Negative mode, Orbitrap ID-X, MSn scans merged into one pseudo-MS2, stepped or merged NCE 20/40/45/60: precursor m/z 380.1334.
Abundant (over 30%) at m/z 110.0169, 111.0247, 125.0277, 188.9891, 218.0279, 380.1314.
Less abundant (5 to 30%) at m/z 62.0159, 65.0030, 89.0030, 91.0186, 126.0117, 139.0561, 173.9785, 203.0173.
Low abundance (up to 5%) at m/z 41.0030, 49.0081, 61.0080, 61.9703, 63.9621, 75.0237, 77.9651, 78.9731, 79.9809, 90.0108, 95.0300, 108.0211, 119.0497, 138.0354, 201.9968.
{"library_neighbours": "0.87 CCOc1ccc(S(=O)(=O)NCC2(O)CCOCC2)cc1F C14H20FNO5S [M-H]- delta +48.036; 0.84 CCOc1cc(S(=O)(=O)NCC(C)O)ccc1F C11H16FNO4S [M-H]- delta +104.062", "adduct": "[M-H]-", "formula": "C19H24FNO4S", "fragments": "111.0247 C6H4FO-, 110.0169 C6H3FO-, 91.0186 C6H3O-", "groups": "alcohol, sulfonamide, benzene ring, aryl fluoride", "smiles": "CCOc1ccc(S(=O)(=O)NCC(C)(O)CCc2ccccc2)cc1F"}
